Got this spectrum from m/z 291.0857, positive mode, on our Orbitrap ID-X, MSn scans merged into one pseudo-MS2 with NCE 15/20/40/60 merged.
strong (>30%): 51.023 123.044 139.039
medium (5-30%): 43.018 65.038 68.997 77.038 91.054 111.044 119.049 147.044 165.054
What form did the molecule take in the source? [M+H]+. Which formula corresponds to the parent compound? C15H14O6. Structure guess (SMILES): Oc1cc(O)c2c(c1)OC(c1ccc(O)c(O)c1)C(O)C2. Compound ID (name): (+)-catechin.
